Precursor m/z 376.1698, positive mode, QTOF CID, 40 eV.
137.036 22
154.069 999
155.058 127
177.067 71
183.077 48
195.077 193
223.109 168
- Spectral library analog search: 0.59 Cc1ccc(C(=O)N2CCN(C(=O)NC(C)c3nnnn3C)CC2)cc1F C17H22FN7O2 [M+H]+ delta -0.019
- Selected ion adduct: [M+H]+
- Empirical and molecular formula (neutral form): C19H25N3O3S
- Peak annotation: 223.109 C11H15N2O3+, 195.077 C9H11N2O3+, 154.069 C8H12NS+
- Give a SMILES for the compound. CCOC(=O)C1=C(C)N(C2CC2)C(=O)NC1c1cnc(C2CCCC2)s1
